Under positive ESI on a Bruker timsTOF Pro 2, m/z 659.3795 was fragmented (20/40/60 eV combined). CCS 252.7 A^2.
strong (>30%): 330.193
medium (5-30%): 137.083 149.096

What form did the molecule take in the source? [2M+H]+. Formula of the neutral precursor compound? C17H23N5O2. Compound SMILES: COc1ccc(C)cc1CCNC(=O)C1Cn2c(C)nnc2CN1. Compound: N-[2-(2-methoxy-5-methylphenyl)ethyl]-3-methyl-5H,6H,7H,8H-[1,2,4]triazolo[4,3-a]pyrazine-6-carboxamide.
